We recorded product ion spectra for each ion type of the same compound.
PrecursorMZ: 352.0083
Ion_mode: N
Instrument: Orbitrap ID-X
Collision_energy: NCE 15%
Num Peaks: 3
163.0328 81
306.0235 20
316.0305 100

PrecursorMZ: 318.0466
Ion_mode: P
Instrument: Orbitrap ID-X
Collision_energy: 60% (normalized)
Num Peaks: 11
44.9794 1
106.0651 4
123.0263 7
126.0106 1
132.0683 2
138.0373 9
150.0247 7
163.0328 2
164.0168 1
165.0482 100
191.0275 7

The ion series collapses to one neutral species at 317.0389 from 352.0083 as [M+Cl]-, 317.0393 from 318.0466 as [M+H]+.
Formula	C15H12ClN3OS
Fragments	from the [M+H]+ precursor, 191.0275 C9H7N2OS+; 165.0482 C8H9N2S+; 150.0247 C7H6N2S+
Smiles	c1cc(NC(=O)Nc2nc3c(C)cccc3s2)ccc1Cl
